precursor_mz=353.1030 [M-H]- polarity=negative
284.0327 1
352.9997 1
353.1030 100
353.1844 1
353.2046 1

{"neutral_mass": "354.1103", "candidate_formulas": "C20H18O6 (-0.2 ppm), C18H20F2O3S (+0.4 ppm), C8H18F4N6O3S (+1.6 ppm); 52 CHNOPSFCl formulas within 5 ppm", "formula": "C20H18O6", "precursor_ion": "C20H17O6-", "instrument": "Orbitrap ID-X", "collision_energy": "20% (normalized)"}
